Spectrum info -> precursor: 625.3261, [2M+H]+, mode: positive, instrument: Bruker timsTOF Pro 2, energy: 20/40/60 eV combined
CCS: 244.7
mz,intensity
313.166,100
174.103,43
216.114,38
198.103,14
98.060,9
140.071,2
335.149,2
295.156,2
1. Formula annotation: C17H20N4O2
2. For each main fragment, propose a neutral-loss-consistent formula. 313.166 C17H21N4O2+; 216.114 C12H14N3O+; 174.103 C10H12N3+
3. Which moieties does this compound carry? amide; lactam; benzene ring; pyrazole
4. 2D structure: Cc1ccc(-n2ccc(NC(=O)CC3CCCC(=O)N3)n2)cc1
